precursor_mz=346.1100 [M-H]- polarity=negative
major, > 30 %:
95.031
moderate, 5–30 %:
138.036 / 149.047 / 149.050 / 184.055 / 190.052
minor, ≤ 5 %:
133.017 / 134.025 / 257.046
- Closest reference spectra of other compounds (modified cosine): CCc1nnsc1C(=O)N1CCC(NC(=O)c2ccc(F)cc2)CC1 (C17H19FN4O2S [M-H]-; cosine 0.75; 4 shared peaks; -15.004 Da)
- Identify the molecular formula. C18H18FNO5
- Write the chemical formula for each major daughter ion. 138.036 C7H5FNO-; 95.031 C6H4F-
- Please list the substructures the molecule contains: carboxylic acid; amide; methoxy; benzene ring; aryl fluoride
- Canonical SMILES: COc1ccc(C(CC(=O)O)NC(=O)c2cccc(F)c2)cc1OC
- Which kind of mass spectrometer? Bruker timsTOF Pro 2
- Which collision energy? 60 eV
- CCS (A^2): 185.9
